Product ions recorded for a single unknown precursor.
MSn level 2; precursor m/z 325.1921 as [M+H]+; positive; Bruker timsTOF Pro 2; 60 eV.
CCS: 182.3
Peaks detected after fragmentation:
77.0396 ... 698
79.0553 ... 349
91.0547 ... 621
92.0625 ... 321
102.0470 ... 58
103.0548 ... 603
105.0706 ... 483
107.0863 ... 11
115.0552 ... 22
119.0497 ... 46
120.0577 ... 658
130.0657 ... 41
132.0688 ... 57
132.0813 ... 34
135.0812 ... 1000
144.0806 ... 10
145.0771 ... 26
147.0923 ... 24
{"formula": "C20H24N2O2", "smiles": "COc1cc(CN2CCc3c(cccc3NC(C)=O)C2)ccc1C"}
